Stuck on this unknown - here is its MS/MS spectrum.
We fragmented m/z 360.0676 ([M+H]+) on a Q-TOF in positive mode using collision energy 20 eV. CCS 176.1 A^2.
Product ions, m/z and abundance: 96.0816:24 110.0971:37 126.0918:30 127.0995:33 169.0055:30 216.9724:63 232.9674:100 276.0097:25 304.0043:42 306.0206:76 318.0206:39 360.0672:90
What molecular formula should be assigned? C15H18ClNO5S. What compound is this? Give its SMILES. O=S(=O)(c1cc2c(cc1Cl)OCCO2)N1CCOC(C2CC2)C1. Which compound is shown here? 4-[(7-chloro-2,3-dihydro-1,4-benzodioxin-6-yl)sulfonyl]-2-cyclopropylmorpholine.
